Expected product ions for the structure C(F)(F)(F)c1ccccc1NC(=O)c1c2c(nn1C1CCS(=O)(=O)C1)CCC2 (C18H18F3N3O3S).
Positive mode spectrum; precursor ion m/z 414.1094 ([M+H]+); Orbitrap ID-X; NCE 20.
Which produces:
135.0553 3 C7H7N2O+
153.0656 10
227.0846 3 C10H15N2O2S+
253.0638 36 C11H13N2O3S+
296.1004 5 C14H13F3N3O+
414.1087 100 C18H19F3N3O3S+
